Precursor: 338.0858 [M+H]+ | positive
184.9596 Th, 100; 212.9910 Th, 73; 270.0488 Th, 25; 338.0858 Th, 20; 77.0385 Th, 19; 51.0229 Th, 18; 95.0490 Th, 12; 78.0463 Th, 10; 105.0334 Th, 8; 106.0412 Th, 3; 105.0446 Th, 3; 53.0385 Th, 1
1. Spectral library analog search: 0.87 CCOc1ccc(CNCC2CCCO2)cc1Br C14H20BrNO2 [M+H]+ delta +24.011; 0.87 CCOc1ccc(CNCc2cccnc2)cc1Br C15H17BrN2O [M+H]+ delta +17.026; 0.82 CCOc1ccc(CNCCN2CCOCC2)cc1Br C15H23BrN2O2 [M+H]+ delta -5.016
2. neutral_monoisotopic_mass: 337.0790
3. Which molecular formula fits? C15H20BrN3O
4. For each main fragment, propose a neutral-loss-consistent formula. 270.0488 C12H17BrNO+, 212.9910 C9H10BrO+, 184.9596 C7H6BrO+, 105.0446 C6H5N2+, 77.0385 C6H5+, 51.0229 C4H3+
5. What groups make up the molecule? secondary amine, benzene ring, imidazole, aryl bromide
6. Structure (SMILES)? CCOc1ccc(CNCCCn2ccnc2)cc1Br
7. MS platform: Orbitrap ID-X, MSn scans merged into one pseudo-MS2
8. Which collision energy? stepped or merged NCE 20/30/40/60
